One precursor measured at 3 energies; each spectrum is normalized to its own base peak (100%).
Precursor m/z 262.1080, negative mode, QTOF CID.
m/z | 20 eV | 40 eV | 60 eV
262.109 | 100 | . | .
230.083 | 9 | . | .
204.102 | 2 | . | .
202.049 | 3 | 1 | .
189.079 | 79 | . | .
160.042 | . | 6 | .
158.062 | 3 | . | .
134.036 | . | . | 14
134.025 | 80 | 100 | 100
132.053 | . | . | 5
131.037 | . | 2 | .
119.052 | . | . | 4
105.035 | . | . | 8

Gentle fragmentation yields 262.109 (C14H16NO4-) as the main ion, while stronger fragmentation makes 134.025 (C7H4NO2-) the main ion.
1. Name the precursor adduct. [M-H]-
2. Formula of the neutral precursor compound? C14H17NO4
3. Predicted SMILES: COC(=O)COc1cccc(NC(=O)C2CCC2)c1
